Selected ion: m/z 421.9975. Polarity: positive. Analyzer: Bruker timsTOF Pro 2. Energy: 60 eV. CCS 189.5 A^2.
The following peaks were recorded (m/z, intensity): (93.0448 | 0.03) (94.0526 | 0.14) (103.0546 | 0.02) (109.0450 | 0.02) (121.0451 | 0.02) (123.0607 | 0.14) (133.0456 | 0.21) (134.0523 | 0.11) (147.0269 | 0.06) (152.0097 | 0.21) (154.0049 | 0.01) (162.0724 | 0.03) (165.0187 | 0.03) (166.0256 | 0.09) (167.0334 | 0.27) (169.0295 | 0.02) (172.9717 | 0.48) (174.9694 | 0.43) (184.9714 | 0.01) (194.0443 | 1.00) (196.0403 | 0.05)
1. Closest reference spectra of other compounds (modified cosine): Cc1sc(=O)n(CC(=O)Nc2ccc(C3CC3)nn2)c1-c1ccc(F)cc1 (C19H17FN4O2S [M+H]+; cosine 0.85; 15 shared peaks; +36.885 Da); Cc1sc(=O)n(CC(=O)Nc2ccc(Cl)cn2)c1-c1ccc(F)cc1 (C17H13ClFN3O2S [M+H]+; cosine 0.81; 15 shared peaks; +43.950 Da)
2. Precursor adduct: [M+H]+
3. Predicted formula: C17H13BrFN3O2S
4. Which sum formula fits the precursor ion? C17H14BrFN3O2S+
5. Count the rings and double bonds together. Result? 12
6. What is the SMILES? Cc1sc(=O)n(CC(=O)Nc2ccncc2Br)c1-c1ccc(F)cc1
